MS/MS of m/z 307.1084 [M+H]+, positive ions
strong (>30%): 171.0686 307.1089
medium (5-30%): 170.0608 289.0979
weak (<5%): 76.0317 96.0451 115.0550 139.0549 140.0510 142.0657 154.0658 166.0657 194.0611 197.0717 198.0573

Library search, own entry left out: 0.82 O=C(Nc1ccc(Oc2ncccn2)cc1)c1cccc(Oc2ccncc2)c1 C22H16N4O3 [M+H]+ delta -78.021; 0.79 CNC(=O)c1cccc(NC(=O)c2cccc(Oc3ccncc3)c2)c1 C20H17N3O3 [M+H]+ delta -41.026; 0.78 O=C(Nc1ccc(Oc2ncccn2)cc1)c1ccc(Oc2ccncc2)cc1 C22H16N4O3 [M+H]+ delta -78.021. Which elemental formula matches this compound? C18H14N2O3. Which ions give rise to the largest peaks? 289.0979 C18H13N2O2+, 198.0573 C12H8NO2+, 197.0717 C12H9N2O+, 194.0611 C13H8NO+, 171.0686 C11H9NO+, 170.0608 C11H8NO+, 166.0657 C12H8N+, 140.0510 C10H6N+. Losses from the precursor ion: H2O (water) to 289.0979. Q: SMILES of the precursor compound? c1ccc(Oc2ccncc2)cc1C(=O)Nc1ccccc1O. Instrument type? Bruker timsTOF Pro 2. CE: stepped 20/40/60 eV. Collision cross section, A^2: 180.8.
